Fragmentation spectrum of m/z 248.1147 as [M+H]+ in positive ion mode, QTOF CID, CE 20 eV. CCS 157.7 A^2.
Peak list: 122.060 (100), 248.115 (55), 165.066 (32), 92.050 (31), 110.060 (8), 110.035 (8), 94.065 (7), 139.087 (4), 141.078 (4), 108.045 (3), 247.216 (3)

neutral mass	247.1069
formula	C11H13N5O2
smiles	COc1ncccc1CNC(=O)Nc1cn[nH]c1
